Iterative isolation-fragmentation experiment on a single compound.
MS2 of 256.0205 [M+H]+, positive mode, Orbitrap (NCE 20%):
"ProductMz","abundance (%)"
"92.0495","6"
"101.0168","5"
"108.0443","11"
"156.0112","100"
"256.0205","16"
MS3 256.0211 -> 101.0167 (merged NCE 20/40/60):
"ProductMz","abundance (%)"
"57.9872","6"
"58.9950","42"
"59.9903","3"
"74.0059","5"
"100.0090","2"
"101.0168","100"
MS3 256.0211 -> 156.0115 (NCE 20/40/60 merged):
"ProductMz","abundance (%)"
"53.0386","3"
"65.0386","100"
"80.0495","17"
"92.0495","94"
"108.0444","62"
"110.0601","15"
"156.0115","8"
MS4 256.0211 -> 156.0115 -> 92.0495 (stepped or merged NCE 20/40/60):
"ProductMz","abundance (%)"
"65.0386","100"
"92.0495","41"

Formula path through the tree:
C9H10N3O2S2+ -(C6H5NO2S)-> C3H5N2S+
C9H10N3O2S2+ -(C3H4N2S)-> C6H6NO2S+ -(O2S)-> C6H6N+
1. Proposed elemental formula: C9H9N3O2S2
2. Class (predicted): Benzenoids > Benzene and substituted derivatives > Benzenesulfonamides
3. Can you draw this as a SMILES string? c1cc(S(=O)(=O)Nc2nccs2)ccc1N
4. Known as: sulfathiazole
